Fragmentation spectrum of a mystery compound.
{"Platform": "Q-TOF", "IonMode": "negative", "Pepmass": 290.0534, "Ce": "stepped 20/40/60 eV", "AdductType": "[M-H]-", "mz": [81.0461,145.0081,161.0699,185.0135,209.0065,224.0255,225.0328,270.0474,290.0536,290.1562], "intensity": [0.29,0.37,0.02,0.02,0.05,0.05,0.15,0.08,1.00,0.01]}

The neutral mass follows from [M-H]- as 290.0534 + 1.0073 = 291.0607 Da.
46 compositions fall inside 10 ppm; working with C9H11F2N5O2S (+1.8 ppm; RDBE 6).
Sub-formulas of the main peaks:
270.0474 C9H9FN5O2S-, loss of hydrogen fluoride (FH)
225.0328 C7H7N5O2S-, loss of C2H3F2
224.0255 C7H6N5O2S-, loss of C2H4F2
145.0081 C4H5N2O2S-, loss of C5H5F2N3
81.0461 C4H5N2-, loss of C5H5F2N3O2S
Give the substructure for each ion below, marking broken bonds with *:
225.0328 *n1ccc(NS(=O)(=O)c2cnn(C)c2)n1
224.0255 *n1ccc(NS(=O)(=O)c2cnn(C)c2)n1
145.0081 *S(=O)(=O)c1cnn(C)c1
81.0461 *c1cnn(C)c1
Confirmed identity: N-[1-(2,2-difluoroethyl)-1H-pyrazol-3-yl]-1-methyl-1H-pyrazole-4-sulfonamide, C9H11F2N5O2S, Cn1cc(S(=O)(=O)Nc2ccn(CC(F)F)n2)cn1
